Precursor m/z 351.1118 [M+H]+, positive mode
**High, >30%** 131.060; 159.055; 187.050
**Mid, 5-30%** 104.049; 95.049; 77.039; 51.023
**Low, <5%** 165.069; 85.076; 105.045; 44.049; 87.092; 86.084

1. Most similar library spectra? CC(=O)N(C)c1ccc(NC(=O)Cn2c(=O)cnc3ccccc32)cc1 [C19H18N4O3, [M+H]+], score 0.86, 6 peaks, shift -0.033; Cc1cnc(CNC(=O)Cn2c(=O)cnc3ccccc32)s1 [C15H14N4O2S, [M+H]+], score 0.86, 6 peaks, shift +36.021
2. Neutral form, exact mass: 350.1049
3. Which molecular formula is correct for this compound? C15H18N4O4S
4. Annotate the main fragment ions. 187.050 C10H7N2O2+; 159.055 C9H7N2O+; 131.060 C8H7N2+; 95.049 C6H7O+; 77.039 C6H5+
5. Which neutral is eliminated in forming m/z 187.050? C5H12N2O2S
6. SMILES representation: C1CN(C(=O)Cn2c(=O)cnc3ccccc32)CCN1S(C)(=O)=O
7. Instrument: Orbitrap ID-X, MSn scans merged into one pseudo-MS2
8. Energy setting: merged NCE 15/20/40/60
